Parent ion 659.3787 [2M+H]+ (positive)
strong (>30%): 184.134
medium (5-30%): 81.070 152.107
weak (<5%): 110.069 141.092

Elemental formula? C17H23N5O2. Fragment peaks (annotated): 184.134 C10H18NO2+, 152.107 C9H14NO+, 81.070 C6H9+. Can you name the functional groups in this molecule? ester, methoxy, secondary amine, benzene ring. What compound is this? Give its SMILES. COC(=O)C1CCC(NC(C)c2nnnn2-c2ccccc2)CC1. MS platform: Bruker timsTOF Pro 2. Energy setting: 60 eV. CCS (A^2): 248.8.
